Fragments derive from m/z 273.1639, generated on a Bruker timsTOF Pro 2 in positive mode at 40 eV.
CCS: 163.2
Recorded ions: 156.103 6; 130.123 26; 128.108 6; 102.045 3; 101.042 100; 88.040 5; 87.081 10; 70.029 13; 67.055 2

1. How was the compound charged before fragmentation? [M+H]+
2. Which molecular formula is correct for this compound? C13H24N2O2S
3. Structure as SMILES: CCC1(C)CN(C(=O)NCC2CCCS2)CCO1
